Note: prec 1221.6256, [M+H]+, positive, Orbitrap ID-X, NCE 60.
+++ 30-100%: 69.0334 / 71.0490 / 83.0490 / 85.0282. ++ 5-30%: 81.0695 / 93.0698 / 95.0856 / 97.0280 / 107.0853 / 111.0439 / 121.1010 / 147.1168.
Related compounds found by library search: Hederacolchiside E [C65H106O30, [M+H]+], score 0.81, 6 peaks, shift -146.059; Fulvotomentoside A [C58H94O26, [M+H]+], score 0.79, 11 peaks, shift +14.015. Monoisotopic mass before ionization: 1220.6190. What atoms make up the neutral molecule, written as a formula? C59H96O26. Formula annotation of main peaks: 111.0439 C6H7O2+; 97.0280 C5H5O2+; 85.0282 C4H5O2+; 83.0490 C5H7O+; 81.0695 C6H9+; 71.0490 C4H7O+; 69.0334 C4H5O+. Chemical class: Terpene glycosides. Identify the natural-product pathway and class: Terpenoids / Triterpenoids. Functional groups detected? ester; alcohol; glycoside; steroid-type tetracycle. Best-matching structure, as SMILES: C=C(C)C1CCC2(C(=O)OC3OC(COC4OC(CO)C(OC5OC(C)C(O)C(O)C5O)C(O)C4O)C(O)C(O)C3O)CCC3(C)C(CCC4C5(C)CCC(OC6OCC(O)C(O)C6OC6OC(C)C(O)C(O)C6O)C(C)(CO)C5CCC43C)C12. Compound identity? Anemoside B4. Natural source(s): Pulsatilla chinensis, Pulsatilla cernua.
